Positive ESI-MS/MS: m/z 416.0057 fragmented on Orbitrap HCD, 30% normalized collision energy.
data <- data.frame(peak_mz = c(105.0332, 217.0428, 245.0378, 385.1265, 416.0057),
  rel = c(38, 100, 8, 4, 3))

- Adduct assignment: [M+H]+
- What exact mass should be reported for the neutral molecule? 414.9990
- Give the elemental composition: C18H14BrN3O2S
- Annotate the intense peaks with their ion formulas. 245.0378 C12H9N2O2S+; 217.0428 C11H9N2OS+; 105.0332 C7H5O+
- Identify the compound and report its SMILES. O=C(Cc1csc(NC(=O)c2ccccc2)n1)Nc1cccc(Br)c1
